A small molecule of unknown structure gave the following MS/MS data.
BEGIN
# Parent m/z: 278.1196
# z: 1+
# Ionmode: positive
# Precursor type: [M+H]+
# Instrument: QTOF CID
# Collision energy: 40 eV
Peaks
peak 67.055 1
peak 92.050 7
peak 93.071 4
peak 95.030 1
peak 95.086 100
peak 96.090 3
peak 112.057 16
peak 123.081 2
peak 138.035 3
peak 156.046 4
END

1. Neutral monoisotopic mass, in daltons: 277.1114
2. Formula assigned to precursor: C15H17FNO3+
3. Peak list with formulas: 156.046 C7H7FNO2+, 138.035 C7H5FNO+, 112.057 C6H7FN+, 95.086 C7H11+
4. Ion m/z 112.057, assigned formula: C6H7FN+
5. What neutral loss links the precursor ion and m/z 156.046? C8H10O
6. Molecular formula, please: C15H16FNO3
7. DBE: 8
8. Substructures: carboxylic acid, amide, benzene ring, aryl fluoride
9. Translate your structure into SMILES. O=C(O)c1ccc(NC(=O)C2CC3CCC2C3)cc1F
10. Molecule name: 4-{bicyclo[2.2.1]heptane-2-amido}-2-fluorobenzoic acid
